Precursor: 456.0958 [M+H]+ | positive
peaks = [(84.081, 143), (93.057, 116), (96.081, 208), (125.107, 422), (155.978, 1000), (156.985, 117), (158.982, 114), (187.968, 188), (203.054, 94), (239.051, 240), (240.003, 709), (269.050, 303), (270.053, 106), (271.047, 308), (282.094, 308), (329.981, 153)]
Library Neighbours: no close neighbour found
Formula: C20H20ClF2N3O3S
Class: Benzene and substituted derivatives / Sulfanilides
Smiles: O=C(c1cc(S(=O)(=O)Nc2ccccc2F)c(F)cc1Cl)N1CCN2CCCC2C1
Instrument: Orbitrap ID-X
Collision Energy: 60% (normalized)
